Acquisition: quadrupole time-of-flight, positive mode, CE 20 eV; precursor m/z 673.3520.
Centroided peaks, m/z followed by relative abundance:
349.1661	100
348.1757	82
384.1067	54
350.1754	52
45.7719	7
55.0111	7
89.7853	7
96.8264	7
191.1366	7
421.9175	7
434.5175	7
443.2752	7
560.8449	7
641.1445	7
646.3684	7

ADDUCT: [2M+Na]+
FORMULA: C16H24FN3O3
